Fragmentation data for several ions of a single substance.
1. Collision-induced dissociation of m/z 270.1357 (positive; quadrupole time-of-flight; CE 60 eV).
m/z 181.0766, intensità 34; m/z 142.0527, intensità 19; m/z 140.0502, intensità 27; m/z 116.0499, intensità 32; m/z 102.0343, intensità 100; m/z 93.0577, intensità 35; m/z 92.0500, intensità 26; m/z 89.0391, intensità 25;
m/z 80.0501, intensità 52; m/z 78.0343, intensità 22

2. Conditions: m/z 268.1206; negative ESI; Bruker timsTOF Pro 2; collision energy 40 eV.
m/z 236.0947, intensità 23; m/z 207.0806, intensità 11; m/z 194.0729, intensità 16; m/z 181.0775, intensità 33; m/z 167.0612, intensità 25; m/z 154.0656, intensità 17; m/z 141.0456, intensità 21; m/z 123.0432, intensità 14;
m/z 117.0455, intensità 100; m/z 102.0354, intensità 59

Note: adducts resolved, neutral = 269.1284 from 270.1357 as [M+H]+; 269.1279 from 268.1206 as [M-H]-.
{"formula": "C14H15N5O", "fragments": "from the [M+H]+ precursor, 181.0766 C12H9N2+, 116.0499 C8H6N+, 102.0343 C7H4N+, 93.0577 C6H7N+, 80.0501 C5H6N+", "smiles": "COC1CN(c2ccc(C#N)cc2)CC1c1c[nH]nn1"}
